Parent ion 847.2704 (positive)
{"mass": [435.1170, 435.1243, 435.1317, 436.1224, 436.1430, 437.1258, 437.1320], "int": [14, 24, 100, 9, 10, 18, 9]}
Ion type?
[2M+Na]+
Give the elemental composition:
C21H24N4OS2
Precursor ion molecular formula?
C42H48N8NaO2S4+
MS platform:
Bruker timsTOF Pro 2
Collision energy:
20 eV
CCS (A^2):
268.4
